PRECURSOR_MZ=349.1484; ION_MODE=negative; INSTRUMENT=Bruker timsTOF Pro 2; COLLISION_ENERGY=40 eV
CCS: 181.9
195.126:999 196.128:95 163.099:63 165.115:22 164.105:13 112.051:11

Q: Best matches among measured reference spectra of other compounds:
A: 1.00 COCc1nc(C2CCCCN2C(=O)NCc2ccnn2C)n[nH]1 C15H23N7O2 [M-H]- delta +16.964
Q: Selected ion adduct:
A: [M-H]-
Q: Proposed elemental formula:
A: C17H20F2N4O2
Q: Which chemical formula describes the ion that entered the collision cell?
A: C17H19F2N4O2-
Q: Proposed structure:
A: COCc1n[nH]c(C2CCCCN2C(=O)Cc2ccc(F)cc2F)n1
